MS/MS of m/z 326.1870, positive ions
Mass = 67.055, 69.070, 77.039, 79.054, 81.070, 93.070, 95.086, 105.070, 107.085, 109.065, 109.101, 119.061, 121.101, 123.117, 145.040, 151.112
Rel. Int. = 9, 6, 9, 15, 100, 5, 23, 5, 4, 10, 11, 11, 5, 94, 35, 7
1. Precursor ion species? [M+H]+
2. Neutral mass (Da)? 325.1790
3. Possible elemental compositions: C19H23N3O2 (+2.1 ppm), C9H24FN9OS (-3.5 ppm), C11H27N5O4S (+4.1 ppm), C14H29FNO4P (-6.5 ppm), C14H21F2N7 (-9.0 ppm); 27 CHNOPSFCl formulas within 10 ppm
4. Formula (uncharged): C19H23N3O2
5. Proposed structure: CC(C)=CC1C(C(=O)NCc2nc(-c3ccccc3)no2)C1(C)C
6. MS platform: Bruker timsTOF Pro 2
7. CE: 40 eV
8. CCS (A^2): 183.8
